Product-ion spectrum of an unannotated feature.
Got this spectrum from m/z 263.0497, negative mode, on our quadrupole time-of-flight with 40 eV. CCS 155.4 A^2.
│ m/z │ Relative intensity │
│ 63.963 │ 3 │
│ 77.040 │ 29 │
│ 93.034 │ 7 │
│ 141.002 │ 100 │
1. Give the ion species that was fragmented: [M-H]-
2. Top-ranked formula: C12H12N2O3S
3. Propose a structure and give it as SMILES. Cc1ccc(NS(=O)(=O)c2ccccc2)c(O)n1
